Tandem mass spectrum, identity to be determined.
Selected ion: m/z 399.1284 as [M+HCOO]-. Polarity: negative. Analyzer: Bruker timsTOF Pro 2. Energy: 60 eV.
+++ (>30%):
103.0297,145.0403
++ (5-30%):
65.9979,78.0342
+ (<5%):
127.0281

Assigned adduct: [M+HCOO]-. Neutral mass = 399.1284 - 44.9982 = 354.1302 Da.
83 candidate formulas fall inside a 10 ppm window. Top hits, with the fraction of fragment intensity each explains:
C14H14N10O2 +0.2 ppm, 100%
C16H17F3N4O2 -0.5 ppm, 100%
C21H20ClFN2 +0.8 ppm, 100%
C13H18N6O6 +4.0 ppm, 100%
Explained-intensity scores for C16H17F3N4O2 and C14H14N10O2 are indistinguishable; the molecular formula is C16H17F3N4O2 (-0.5 ppm, RDBE 9).
Product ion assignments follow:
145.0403 C8H5N2O-, loss of C9H13F3N2O3
103.0297 C6H3N2-, loss of C11H15F3N2O4
78.0342 C5H4N-, loss of C12H14F3N3O4
65.9979 C3NO-, loss of C14H18F3N3O3
Portions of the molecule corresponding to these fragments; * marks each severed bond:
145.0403 *c1cc(-c2ccncc2)on1
78.0342 *c1ccncc1
65.9979 *c1cc(*)on1
Correct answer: O=C(NC1CCN(CC(F)(F)F)CC1)c1cc(-c2ccncc2)on1 with formula C16H17F3N4O2
